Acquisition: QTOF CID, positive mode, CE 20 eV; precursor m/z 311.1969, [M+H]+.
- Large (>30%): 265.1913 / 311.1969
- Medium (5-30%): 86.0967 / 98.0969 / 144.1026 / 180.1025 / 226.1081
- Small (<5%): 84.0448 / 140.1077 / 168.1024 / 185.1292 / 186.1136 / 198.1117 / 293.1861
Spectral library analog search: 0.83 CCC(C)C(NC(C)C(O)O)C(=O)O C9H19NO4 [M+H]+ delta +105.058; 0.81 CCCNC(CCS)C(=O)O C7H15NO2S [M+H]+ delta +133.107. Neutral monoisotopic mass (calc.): 310.1893. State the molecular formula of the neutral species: C16H26N2O4. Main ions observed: 265.1913 C15H25N2O2+, 226.1081 C11H16NO4+, 144.1026 C7H14NO2+, 98.0969 C6H12N+, 86.0967 C5H12N+. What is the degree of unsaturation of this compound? 5. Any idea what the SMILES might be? C1(C(=O)NC2(C(=O)O)CCCCC2)CC(=O)N(CC(C)C)C1. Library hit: 1-[1-(2-methylpropyl)-5-oxopyrrolidine-3-amido]cyclohexane-1-carboxylic acid.
